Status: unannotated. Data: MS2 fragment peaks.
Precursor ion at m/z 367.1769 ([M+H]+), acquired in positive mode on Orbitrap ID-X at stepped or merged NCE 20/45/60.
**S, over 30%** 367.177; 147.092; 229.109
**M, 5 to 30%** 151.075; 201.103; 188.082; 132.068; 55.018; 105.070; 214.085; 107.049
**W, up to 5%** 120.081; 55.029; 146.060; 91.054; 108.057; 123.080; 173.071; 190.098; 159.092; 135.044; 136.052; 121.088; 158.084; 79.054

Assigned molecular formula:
C20H22N4O3
Resolved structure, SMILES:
COc1ccc(Cc2n[nH]c(Nc3cc(C)cc(C)c3)nc2=O)cc1OC
